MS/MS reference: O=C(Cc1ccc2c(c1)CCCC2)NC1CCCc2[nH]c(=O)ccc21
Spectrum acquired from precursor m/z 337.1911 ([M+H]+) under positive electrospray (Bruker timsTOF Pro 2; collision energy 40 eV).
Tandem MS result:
|Peak m/z|height|annotation|
|-----|-----|-----|
|103.055|7|C8H7+|
|120.082|2|C8H10N+|
|130.066|18|C9H8N+|
|131.050|7|C9H7O+|
|145.102|15|C11H13+|
|148.076|100|C9H10NO+|
Ion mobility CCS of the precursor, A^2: 188.8
